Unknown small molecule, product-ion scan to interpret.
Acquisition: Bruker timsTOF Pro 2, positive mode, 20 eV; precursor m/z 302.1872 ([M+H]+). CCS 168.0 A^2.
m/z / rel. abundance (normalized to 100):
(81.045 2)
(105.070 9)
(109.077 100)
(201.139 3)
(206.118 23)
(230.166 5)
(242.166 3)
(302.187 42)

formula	C17H23N3O2
name	3-{[(1-ethyl-1H-imidazol-2-yl)methyl][(3-methylphenyl)methyl]amino}propanoic acid
smiles	CCn1ccnc1CN(CCC(=O)O)Cc1cccc(C)c1
